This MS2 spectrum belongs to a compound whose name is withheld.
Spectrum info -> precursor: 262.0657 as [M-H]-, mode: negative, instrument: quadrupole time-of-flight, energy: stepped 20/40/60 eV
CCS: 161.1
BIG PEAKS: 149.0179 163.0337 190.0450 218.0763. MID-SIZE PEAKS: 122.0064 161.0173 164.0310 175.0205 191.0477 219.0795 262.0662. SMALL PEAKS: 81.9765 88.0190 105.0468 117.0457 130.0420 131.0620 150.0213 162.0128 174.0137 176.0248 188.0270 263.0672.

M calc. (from [M-H]-): 262.0657 + 1.0073 = 263.0730 Da
Entry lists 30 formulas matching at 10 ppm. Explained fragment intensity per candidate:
C6H12F3N3O5 +0.3 ppm, 86%
C12H13N3O2S +0.5 ppm, 91%
C7H16F2NO5P -1.7 ppm, 83%
C10H15FNO4P +2.7 ppm, 82%
C12H13N3O2S is favoured by the fragmentation data (+0.5 ppm; RDBE 8).
Product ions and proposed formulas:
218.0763 C11H12N3S-, loss of carbon dioxide (CO2)
190.0450 C9H8N3S-, loss of C3H4O2
163.0337 C8H7N2S-, loss of C4H5NO2
161.0173 C8H5N2S-, loss of C4H7NO2
149.0179 C7H5N2S-, loss of C5H7NO2
Possible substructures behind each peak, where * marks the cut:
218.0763 *C1CCCN1c1ncnc2sc(C)cc12
190.0450 *CCN(*)c1ncnc2sc(C)cc12
149.0179 *c1ncnc2sc(C)cc12
The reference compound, Cc1cc2c(N3CCCC3C(=O)O)ncnc2s1, has the formula C12H13N3O2S.
Heads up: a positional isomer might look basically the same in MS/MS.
